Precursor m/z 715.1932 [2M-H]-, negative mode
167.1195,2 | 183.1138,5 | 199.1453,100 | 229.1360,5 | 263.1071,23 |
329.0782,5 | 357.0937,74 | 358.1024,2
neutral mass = 358.1010
formula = C12H20F2N2O6S
fragments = 357.0937 C12H19F2N2O6S-, 263.1071 C10H19N2O4S-, 199.1453 C10H19N2O2-
smiles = C1CN(S(=O)(=O)C(F)F)CCC1CNC(=O)C(C)(OC)C(=O)O
name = 2-{[(1-difluoromethanesulfonylpiperidin-4-yl)methyl]carbamoyl}-2-methoxy-2-methylacetic acid
instrument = Bruker timsTOF Pro 2
collision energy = 20/40/60 eV combined
ccs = 239.2
